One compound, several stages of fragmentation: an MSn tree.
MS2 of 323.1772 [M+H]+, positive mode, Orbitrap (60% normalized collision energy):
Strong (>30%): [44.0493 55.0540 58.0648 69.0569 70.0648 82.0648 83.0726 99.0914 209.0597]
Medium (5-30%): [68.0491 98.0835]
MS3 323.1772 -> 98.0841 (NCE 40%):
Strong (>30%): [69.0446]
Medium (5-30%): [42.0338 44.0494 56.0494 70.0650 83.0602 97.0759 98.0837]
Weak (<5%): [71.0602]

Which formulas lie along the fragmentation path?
C17H27N2O2S+ -(C12H17O2S)-> C5H10N2+
1. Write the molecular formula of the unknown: C17H26N2O2S
2. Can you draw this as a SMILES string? Cc1ccc(S(=O)(=O)N2CCCN(C3CCC3)CC2)cc1C
